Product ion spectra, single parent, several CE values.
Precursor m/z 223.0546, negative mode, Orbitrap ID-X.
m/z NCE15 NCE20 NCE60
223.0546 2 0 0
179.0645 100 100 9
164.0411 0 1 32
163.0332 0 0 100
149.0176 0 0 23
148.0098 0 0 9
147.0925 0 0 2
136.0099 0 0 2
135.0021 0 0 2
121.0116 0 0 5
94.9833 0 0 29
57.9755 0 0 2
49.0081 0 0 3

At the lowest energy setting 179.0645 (C9H11N2S-) is the base peak; at the highest, 163.0332 (C8H7N2S-) is.
1. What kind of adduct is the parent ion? [M-H]-
2. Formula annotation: C10H12N2O2S
3. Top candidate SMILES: CC(C)c1nn(C)c2sc(C(=O)O)cc12
4. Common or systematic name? 1-methyl-3-(propan-2-yl)-1H-thieno[2,3-c]pyrazole-5-carboxylic acid
